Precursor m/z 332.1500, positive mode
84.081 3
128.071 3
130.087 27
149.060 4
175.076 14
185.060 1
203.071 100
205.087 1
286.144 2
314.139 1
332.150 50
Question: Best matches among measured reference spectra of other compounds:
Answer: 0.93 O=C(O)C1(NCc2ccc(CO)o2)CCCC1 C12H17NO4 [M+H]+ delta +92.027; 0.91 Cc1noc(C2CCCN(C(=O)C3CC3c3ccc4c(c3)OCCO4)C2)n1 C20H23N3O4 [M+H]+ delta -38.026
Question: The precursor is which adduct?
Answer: [M+H]+
Question: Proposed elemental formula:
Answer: C18H21NO5
Question: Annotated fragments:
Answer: 203.071 C12H11O3+; 175.076 C11H11O2+; 149.060 C9H9O2+; 130.087 C6H12NO2+
Question: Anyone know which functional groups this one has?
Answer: carboxylic acid; amide; benzene ring; piperidine
Question: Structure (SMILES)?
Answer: O=C(O)C1CCCCN1C(=O)C1CC1c1ccc2c(c1)OCCO2
Question: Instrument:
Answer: Bruker timsTOF Pro 2
Question: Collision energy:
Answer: 20 eV
Question: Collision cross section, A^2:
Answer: 180.4
